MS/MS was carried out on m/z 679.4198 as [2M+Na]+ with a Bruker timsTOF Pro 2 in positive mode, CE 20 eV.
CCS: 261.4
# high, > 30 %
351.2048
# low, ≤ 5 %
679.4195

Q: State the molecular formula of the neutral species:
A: C20H28N2O2
